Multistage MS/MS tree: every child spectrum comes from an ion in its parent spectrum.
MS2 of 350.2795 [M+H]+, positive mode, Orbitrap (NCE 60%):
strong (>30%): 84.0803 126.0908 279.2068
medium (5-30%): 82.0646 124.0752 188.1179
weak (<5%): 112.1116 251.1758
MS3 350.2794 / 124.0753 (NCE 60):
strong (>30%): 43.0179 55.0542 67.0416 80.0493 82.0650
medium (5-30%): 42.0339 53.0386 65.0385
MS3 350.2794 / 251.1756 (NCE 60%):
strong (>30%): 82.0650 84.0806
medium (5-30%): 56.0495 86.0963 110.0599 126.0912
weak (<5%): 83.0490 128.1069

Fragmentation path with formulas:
C20H36N3O2+, minus C13H26N2O gives C7H10NO+
C20H36N3O2+, minus C6H13N gives C14H23N2O2+
Q: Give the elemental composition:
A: C20H35N3O2
Q: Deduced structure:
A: CC(=O)N1CCC(CC(=O)N2CCCCC2CCN2CCCC2)CC1
Q: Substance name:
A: 2-(1-ACETYLPIPERIDIN-4-YL)-1-{2-[2-(PYRROLIDIN-1-YL)ETHYL]PIPERIDIN-1-YL}ETHAN-1-ONE
